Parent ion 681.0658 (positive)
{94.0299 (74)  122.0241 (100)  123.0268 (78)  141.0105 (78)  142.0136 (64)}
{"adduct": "[2M+H]+", "formula": "C14H13ClN2O4S", "precursor_ion": "C28H27Cl2N4O8S2+", "fragments": "123.0268 C7H7S+; 122.0241 C6H4NO2+; 94.0299 C5H4NO+", "rdbe": "9", "name": "N-[(3-chloro-4-methanesulfonylphenyl)methyl]-3-hydroxypyridine-2-carboxamide", "smiles": "CS(=O)(=O)c1ccc(CNC(=O)c2ncccc2O)cc1Cl", "instrument": "Bruker timsTOF Pro 2", "collision_energy": "60 eV", "ccs": "224.3"}
